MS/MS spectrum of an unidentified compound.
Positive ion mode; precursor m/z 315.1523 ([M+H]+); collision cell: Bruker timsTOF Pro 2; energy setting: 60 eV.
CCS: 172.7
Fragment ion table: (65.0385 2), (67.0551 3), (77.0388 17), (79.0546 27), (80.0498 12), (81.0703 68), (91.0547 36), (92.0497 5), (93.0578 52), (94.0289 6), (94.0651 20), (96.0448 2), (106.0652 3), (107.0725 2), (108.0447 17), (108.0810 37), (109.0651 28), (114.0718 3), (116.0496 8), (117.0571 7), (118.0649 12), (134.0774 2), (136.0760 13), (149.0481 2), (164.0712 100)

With [M+H]+ as the ion type, we get M = 315.1523 - 1.0073 = 314.1450.
39 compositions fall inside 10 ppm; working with C15H20F2N2O3 (+2.6 ppm; RDBE 6).
Identify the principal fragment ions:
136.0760 C8H10NO+, loss of C7H11F2NO2
118.0649 C8H8N+, loss of C7H13F2NO3
108.0810 C7H10N+, loss of C8H11F2NO3
108.0447 C6H6NO+, loss of C9H15F2NO2
94.0651 C6H8N+, loss of C9H13F2NO3
93.0578 C6H7N+, loss of C9H14F2NO3
80.0498 C5H6N+, loss of C10H15F2NO3
Substructures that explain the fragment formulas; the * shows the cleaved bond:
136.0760 *c1cc(C)c(CC)nc1O
118.0649 *c1cc(C)c(CC)nc1*
108.0447 *c1cc(C)c(*)nc1O
The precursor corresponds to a C15H20F2N2O3 species with structure CCc1nc(O)c(C(=O)N2CCC(O)(C(F)F)CC2)cc1C.
Other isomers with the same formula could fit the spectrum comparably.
